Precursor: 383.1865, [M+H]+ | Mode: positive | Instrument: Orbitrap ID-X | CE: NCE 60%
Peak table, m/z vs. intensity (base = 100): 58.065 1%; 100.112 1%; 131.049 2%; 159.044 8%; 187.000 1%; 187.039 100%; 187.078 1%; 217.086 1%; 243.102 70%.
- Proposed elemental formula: C23H26O5
- What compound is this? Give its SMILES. CC1(C)CC(=O)C2=C(C1)OC1=C(C(=O)CC(C)(C)C1)C2c1ccc(O)cc1O
